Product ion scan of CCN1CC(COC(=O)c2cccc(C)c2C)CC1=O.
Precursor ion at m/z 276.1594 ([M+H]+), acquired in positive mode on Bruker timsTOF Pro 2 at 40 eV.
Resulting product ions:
77.0391,8; 79.0544,11; 98.0601,4; 98.0963,5; 103.0544,7; 105.0701,100; 126.0914,5; 133.0652,72
